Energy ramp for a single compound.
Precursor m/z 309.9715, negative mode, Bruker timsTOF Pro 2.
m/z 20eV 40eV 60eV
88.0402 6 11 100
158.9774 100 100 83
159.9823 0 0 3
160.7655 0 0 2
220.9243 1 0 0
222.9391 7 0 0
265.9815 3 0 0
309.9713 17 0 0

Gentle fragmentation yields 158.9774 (C7H5Cl2-) as the main ion, while stronger fragmentation makes 88.0402 (C3H6NO2-) the main ion.
Q: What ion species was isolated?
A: [M-H]-
Q: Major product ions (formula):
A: 158.9774 C7H5Cl2-; 88.0402 C3H6NO2-
Q: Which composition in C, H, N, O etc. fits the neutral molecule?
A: C10H11Cl2NO4S
Q: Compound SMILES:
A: Clc1cccc(Cl)c1CS(=O)(=O)N(C)CC(=O)O
